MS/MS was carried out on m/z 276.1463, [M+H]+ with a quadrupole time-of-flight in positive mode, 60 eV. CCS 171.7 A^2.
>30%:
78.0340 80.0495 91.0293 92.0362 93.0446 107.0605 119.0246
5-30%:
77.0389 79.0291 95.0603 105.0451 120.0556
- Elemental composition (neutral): C13H17N5O2
- Canonical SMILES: CCCC1CN(C(=O)c2ccc3nnnn3c2)CCO1
